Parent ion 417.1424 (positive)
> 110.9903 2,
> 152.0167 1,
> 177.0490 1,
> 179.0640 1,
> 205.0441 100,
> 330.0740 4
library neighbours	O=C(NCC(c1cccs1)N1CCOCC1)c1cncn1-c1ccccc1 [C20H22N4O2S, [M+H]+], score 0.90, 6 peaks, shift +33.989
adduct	[M+H]+
candidate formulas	C20H24N4O2S2 (+2.5 ppm), C15H16F4N8O2 (+4.5 ppm), C14H24ClF3N6OS (-5.2 ppm), C16H27ClF6OS (-5.8 ppm), C13H27ClFN6O2PS (+6.0 ppm); 201 CHNOPSFCl formulas within 10 ppm
formula	C20H24N4O2S2
fragments	330.0740 C16H16N3OS2+, 205.0441 C10H9N2OS+
neutral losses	C4H9NO (morpholine) to 330.0740
smiles	Cc1nc(C)c2c(C)c(C(=O)NCC(c3cccs3)N3CCOCC3)sc2n1
instrument	Bruker timsTOF Pro 2
collision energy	40 eV
ccs	199.8
